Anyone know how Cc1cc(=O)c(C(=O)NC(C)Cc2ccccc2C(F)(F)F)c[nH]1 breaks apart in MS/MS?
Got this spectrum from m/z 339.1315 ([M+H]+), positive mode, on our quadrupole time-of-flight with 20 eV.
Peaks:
dominant (above 30% of base peak): m/z 135.056 / 339.132 [C17H18F3N2O2+]
intermediate (5-30%): m/z 136.040 [C7H6NO2+] / 153.066 [C7H9N2O2+] / 164.088 / 204.100 [C10H13F3N+]
minor (below 5%): m/z 165.072 / 299.120 [C17H16FN2O2+]
